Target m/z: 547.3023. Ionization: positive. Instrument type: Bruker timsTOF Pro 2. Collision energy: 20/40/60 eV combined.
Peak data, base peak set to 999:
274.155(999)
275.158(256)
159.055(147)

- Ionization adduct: [2M+H]+
- Elemental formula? C15H19N3O2
- Interpreted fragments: 274.155 C15H20N3O2+, 159.055 C9H7N2O+
- Annotation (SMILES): CC1CN(C(=O)c2ccc3c(c2)ncn3C)CCCO1
